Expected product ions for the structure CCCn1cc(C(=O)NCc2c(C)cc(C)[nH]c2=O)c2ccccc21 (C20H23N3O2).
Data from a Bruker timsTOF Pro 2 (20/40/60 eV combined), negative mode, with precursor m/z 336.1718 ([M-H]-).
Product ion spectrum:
{"peak_list": [[201.1034, 1.00, "C12H13N2O-"], [336.1725, 0.45, "C20H22N3O2-"], [134.0616, 0.21, "C8H8NO-"], [122.0618, 0.14, "C7H8NO-"]]}
CCS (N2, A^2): 191.5
